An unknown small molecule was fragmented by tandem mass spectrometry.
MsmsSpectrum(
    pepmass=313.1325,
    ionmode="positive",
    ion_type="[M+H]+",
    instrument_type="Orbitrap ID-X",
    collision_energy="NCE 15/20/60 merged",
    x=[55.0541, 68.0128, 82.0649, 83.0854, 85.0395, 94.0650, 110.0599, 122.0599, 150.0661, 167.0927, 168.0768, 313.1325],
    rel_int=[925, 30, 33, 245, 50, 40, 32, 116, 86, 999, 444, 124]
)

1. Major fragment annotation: 167.0927 C7H11N4O+, 150.0661 C7H8N3O+, 83.0854 C6H11+, 55.0541 C4H7+
2. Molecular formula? C13H20N4O3S
3. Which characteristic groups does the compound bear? amide, sulfonamide
4. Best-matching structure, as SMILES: O=C(NS(=O)(=O)C1CCCCC1)c1cn(CC2CC2)nn1
